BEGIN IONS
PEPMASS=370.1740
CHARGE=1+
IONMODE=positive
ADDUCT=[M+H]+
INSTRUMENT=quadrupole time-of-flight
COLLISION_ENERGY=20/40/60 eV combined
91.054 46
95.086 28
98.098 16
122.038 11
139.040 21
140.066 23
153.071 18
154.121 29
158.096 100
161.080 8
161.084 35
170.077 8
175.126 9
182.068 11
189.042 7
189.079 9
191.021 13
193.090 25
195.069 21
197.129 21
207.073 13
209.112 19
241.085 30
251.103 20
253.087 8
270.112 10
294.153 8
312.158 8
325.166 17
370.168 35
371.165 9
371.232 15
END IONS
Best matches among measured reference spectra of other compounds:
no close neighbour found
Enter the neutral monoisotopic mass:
369.1664
Which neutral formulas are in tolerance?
C18H22F3N3O2 (+0.8 ppm), C17H33Cl2NOS (+2.0 ppm), C11H19F4N9O (+5.0 ppm), C11H25FN7O4P (-6.1 ppm); 64 CHNOPSFCl formulas within 10 ppm
Formula:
C18H22F3N3O2
Tentative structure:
Cc1cccc2[nH]cc(CCNC(=O)N3CCC(O)(C(F)(F)F)CC3)c12
